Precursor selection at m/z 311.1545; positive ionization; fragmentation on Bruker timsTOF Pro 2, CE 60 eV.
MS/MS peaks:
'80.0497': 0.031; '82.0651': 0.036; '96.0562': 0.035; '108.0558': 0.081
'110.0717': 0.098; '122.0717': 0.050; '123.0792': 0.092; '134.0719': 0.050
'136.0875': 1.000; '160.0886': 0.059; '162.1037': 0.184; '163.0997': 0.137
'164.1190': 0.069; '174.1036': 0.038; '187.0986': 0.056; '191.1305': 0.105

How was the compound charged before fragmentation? [M+H]+
Calculate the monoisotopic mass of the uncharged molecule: 310.1463
Precursor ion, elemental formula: C14H23N4O2S+
Write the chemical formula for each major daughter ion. 191.1305 C10H15N4+, 162.1037 C9H12N3+, 136.0875 C7H10N3+
Looking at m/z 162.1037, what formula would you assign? C9H12N3+
To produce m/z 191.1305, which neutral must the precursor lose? C4H8O2S
Neutral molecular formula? C14H22N4O2S
How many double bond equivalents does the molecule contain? 6
What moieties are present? sulfonamide, piperidine
Inferred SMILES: CC1(S(=O)(=O)N2CCCC(c3n[nH]c(C4CC4)n3)C2)CC1
